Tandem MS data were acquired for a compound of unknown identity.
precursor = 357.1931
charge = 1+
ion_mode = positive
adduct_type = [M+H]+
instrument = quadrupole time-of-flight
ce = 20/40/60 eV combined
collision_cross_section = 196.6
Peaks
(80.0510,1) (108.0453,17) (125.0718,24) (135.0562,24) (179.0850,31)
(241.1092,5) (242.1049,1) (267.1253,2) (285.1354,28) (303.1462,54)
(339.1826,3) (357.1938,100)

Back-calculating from [M+H]+, 357.1931 - 1.0073 yields a neutral mass of 356.1858 Da.
How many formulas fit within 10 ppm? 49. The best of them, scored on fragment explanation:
C12H24N10OS +0.8 ppm, 96%
C17H29N2O4P -1.9 ppm, 82%
C18H29ClN2O3 -2.4 ppm, 81%
C19H24N4O3 +2.8 ppm, 99%
C12H21FN10O2 +7.1 ppm, 99%
Parsimony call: C19H24N4O3 (+2.8 ppm, RDBE 10) beats C12H21FN10O2, which covers the fragments equally but needs more heteroatom kinds.
Reading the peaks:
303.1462 C15H19N4O3+, loss of C4H6
285.1354 C15H17N4O2+, loss of C4H8O
135.0562 C7H7N2O+, loss of C12H18N2O2
125.0718 C6H9N2O+, loss of C13H16N2O2
108.0453 C6H6NO+, loss of C13H19N3O2
It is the C19H24N4O3 compound drawn as CC1Cc2c(C(=O)NCc3cc(OC4CCC4)ccn3)n[nH]c2C(C)O1.
